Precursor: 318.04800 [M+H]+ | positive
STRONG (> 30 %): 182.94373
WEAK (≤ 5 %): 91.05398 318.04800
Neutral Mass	317.0415
Formula	C16H16BrNO
Diagnostic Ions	91.05398 = benzyl/tropylium
Rdbe	9
Smiles	O=C(NCCCc1ccccc1)c1ccc(Br)cc1
Instrument	Orbitrap ID-X
Collision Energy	NCE 30%
